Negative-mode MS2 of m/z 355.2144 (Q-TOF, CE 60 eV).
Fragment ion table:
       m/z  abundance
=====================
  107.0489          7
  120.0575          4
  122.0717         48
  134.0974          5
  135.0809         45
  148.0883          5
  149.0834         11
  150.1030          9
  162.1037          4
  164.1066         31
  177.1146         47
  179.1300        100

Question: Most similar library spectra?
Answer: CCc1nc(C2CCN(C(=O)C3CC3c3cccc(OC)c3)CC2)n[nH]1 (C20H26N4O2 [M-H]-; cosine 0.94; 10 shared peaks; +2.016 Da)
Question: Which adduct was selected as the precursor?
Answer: [M-H]-
Question: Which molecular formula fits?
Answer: C20H28N4O2
Question: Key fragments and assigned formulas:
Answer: 179.1300 C9H15N4-, 177.1146 C9H13N4-, 122.0717 C6H8N3-
Question: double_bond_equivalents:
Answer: 9
Question: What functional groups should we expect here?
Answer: amide, benzene ring, piperidine
Question: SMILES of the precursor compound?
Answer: CCc1nc(C2CCN(C(=O)COc3ccc(C(C)C)cc3)CC2)n[nH]1
